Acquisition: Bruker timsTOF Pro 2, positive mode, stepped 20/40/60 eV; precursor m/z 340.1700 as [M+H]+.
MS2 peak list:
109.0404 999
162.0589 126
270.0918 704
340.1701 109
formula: C16H25N3O3S
smiles: CCC(CC)n1nc(C)cc1C(=O)N1CC2CS(=O)(=O)CC2C1
